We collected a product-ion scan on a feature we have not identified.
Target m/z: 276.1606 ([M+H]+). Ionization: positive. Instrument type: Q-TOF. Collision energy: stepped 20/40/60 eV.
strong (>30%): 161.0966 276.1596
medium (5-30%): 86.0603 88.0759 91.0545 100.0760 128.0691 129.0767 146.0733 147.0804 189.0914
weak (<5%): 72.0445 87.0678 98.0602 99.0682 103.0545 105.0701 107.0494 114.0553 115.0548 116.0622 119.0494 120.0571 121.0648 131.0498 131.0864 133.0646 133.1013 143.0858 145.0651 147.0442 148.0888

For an [M+H]+ ion, the uncharged species has mass 276.1606 - 1.0073 = 275.1533 Da.
Candidates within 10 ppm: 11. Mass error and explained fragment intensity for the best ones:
C9H21N7OS +1.8 ppm, 52%
C16H21NO3 +4.3 ppm, 92%
C10H22N5O2P +8.0 ppm, 89%
C11H19F2N5O -8.9 ppm, 51%
C9H18FN7O2 +9.9 ppm, 93%
Result: C16H21NO3 (+4.3 ppm, RDBE 7). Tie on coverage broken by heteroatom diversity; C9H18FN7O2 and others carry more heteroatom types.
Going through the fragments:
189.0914 C12H13O2+, loss of morpholine (C4H9NO)
161.0966 C11H13O+, loss of C5H9NO2
100.0760 C5H10NO+, loss of C11H12O2; methylene-morpholinium
91.0545 C7H7+, loss of C9H15NO3; benzyl/tropylium
88.0759 C4H10NO+, loss of C12H12O2
Annotated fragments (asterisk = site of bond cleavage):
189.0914 *C(=O)COc1cccc2c1CCCC2
161.0966 *COc1cccc2c1CCCC2
88.0759 *N1CCOCC1
The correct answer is 1-(morpholin-4-yl)-2-(5,6,7,8-tetrahydronaphthalen-1-yloxy)ethan-1-one, C16H21NO3, SMILES O=C(COc1cccc2c1CCCC2)N1CCOCC1.
